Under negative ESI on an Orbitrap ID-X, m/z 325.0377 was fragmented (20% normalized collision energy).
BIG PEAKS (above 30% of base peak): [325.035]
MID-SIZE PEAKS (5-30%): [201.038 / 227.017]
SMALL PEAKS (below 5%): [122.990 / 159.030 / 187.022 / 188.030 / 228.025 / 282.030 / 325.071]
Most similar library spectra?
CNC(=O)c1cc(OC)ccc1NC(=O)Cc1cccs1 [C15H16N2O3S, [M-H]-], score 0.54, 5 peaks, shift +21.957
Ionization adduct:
[M-H]-
Neutral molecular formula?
C13H9F3N4OS
Proposed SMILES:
O=C(Cc1cccs1)Nc1cnc2cc(C(F)(F)F)nn2c1
